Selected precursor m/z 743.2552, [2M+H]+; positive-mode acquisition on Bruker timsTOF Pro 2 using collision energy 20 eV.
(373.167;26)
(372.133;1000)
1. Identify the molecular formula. C20H16F3N3O
2. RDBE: 13
